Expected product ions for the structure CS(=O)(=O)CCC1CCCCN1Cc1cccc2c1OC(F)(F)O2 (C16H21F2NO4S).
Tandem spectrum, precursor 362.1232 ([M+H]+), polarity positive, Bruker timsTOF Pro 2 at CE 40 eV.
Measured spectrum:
171.0258 <100>; 105.0341 <9> (C7H5O+); 362.1245 <5> (C16H22F2NO4S+); 190.0902 <5> (C8H16NO2S+); 110.0969 <4> (C7H12N+)
CCS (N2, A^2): 175.0
